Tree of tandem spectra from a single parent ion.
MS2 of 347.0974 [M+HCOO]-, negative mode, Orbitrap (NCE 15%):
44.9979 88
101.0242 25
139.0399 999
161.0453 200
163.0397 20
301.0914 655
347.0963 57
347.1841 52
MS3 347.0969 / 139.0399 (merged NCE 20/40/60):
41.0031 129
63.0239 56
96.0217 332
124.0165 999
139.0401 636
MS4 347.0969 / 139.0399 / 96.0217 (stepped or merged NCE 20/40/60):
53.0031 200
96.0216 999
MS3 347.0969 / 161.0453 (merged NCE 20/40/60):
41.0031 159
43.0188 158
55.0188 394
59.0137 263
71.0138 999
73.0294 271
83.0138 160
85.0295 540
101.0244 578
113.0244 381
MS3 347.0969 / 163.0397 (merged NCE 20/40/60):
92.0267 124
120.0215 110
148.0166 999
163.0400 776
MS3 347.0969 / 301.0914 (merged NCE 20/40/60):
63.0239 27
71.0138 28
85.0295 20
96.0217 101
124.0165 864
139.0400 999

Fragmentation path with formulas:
C14H19O10-, minus C7H12O7 gives C7H7O3-, minus C2H3O gives C5H4O2-
C14H19O10-, minus C8H10O5 gives C6H9O5-
C14H19O10-, minus C5H12O7 gives C9H7O3-
C14H19O10-, minus CH2O2 gives C13H17O8-
FORMULA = C13H18O8
CLASS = Organooxygen compounds / Carbohydrates and carbohydrate conjugates
SMILES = COc1cc(O)cc(OC2OC(CO)C(O)C(O)C2O)c1
NAME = 3-methoxy-5-hydroxyphenol-1-O-beta-d-glucopyranoside
